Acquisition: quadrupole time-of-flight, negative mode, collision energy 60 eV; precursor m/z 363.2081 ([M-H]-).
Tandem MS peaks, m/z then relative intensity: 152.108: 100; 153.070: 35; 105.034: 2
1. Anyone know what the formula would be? C23H28N2O2
2. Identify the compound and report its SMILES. CNC(=O)CC1(CNC(=O)c2ccccc2-c2ccccc2)CCCCC1
